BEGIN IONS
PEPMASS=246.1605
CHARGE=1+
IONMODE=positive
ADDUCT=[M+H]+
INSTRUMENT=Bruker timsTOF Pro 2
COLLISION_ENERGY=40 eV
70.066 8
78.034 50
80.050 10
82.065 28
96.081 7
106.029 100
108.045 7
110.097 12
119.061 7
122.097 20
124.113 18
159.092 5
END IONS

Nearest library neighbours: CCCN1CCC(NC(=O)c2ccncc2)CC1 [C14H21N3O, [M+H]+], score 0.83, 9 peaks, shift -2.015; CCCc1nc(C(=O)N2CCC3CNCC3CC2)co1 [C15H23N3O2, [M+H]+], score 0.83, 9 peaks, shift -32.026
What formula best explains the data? C14H19N3O
Composition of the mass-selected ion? C14H20N3O+
What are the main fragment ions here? 106.029 C6H4NO+, 82.065 C5H8N+, 78.034 C5H4N+
What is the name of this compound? N-[(1-cyclopropylpyrrolidin-3-yl)methyl]pyridine-4-carboxamide
2D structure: C1CC1N1CCC(CNC(=O)c2ccncc2)C1
